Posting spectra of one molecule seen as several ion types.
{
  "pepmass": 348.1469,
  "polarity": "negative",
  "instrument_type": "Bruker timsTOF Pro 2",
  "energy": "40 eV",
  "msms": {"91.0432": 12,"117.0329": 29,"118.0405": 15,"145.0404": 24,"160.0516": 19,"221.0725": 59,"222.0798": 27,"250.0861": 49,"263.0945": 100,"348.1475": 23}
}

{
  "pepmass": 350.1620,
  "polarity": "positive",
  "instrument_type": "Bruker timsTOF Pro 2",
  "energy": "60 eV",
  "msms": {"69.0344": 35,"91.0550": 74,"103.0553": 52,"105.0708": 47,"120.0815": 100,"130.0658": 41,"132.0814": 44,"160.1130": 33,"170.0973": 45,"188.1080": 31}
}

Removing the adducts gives 349.1542 from 348.1469 as [M-H]-, 349.1547 from 350.1620 as [M+H]+.
- Empirical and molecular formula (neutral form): C19H19N5O2
- Top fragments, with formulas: from the [M-H]- precursor, 263.0945 C15H11N4O-, 160.0516 C8H6N3O-, 118.0405 C6H4N3-, 117.0329 C8H5O-, 91.0432 C6H5N-
- Assigned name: N-[2-(2-oxopyrrolidin-1-yl)-1-phenylethyl]-1H-1,2,3-benzotriazole-7-carboxamide
- Proposed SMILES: O=C(NC(CN1CCCC1=O)c1ccccc1)c1cccc2nn[nH]c12
